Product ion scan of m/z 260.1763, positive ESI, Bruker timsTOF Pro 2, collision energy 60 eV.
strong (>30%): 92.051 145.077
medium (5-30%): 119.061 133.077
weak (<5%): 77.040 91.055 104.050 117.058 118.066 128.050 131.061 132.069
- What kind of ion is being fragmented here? [M+H]+
- Neutral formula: C15H21N3O
- Predicted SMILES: CCC(=O)NCCc1nc2ccccc2n1C(C)C
